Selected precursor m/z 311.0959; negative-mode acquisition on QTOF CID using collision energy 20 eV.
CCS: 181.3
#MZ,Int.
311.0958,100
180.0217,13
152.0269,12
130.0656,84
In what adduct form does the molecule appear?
[M-H-H2O]-
Monoisotopic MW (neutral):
330.1135
Molecular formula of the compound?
C18H19ClN2O2
Assigned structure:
Cc1cc(CNC(=O)NC2c3ccccc3CC2O)ccc1Cl
